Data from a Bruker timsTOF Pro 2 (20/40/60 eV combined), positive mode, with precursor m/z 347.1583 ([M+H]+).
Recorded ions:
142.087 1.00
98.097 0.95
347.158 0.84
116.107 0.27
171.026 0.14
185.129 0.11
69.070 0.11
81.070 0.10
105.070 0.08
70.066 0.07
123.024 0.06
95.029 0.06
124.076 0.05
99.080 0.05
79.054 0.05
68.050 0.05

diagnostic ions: 70.066 = pyrrolinium (proline/pyrrolidine immonium)
formula: C16H21F3N2O3
rdbe: 6
smiles: CC(O)C1CCN(C(=O)NCCOc2cccc(C(F)(F)F)c2)C1
